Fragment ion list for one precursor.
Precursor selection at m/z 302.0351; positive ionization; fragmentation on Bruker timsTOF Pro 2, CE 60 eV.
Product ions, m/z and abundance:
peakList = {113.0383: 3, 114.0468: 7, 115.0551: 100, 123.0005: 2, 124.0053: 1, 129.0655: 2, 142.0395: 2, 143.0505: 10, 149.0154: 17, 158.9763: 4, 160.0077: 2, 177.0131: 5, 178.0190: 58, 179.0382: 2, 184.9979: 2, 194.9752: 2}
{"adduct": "[M+H]+", "formula": "C13H13Cl2NO3", "groups": "carboxylic acid, amide, benzene ring, aryl chloride", "smiles": "O=C(O)CCNC(=O)C1CC1c1ccc(Cl)cc1Cl"}
